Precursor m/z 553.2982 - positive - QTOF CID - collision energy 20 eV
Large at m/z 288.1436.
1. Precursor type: [2M+Na]+
2. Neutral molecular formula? C12H19N5O2
3. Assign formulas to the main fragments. 288.1436 C12H19N5NaO2+
